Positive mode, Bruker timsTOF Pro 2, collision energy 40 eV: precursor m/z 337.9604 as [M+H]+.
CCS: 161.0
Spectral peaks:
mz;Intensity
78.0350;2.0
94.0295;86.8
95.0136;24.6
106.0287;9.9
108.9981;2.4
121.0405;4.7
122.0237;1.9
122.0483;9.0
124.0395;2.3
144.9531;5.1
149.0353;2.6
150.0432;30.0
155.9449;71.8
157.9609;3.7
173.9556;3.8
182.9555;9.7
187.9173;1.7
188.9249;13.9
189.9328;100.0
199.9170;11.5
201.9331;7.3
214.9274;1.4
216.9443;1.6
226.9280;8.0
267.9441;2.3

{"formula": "C12H8BrN3O2S", "smiles": "Brc1ccc(SCc2noc(-c3ccco3)n2)nc1"}
